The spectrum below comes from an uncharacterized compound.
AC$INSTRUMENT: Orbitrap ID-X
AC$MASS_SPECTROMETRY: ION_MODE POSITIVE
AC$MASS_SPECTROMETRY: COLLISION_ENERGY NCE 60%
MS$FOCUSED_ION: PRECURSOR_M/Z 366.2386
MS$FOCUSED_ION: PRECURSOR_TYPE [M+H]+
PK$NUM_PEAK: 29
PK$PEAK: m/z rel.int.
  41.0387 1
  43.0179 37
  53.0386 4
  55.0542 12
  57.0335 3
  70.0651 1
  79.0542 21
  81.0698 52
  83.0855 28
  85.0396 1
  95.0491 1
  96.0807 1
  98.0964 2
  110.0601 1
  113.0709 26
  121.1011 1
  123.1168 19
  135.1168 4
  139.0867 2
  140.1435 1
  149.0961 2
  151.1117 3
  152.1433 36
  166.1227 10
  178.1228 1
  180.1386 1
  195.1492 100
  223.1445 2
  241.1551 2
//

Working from [M+H]+: M = 366.2386 - 1.0073 = 365.2313 Da.
Even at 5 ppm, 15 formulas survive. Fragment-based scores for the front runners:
C19H31N3O4 -0.4 ppm, 100%
C12H31N9O2S -2.2 ppm, 99%
C13H32N7O3P +2.5 ppm, 99%
Most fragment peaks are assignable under C19H31N3O4, so it is kept (-0.4 ppm, RDBE 6).
Interpreting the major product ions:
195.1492 C11H19N2O+, loss of C8H13NO3
152.1433 C10H18N+, loss of C9H14N2O4
83.0855 C6H11+, loss of C13H21N3O4
81.0698 C6H9+, loss of C13H23N3O4
43.0179 C2H3O+, loss of C17H29N3O3
Cleaved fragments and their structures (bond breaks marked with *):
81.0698 *CC(*)(C)C1CC1
Pretty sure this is CC1CC(C)(C)CC2(C1)NC(=O)N(CC(=O)NC(C)(CO)C1CC1)C2=O - formula checks out as C19H31N3O4.
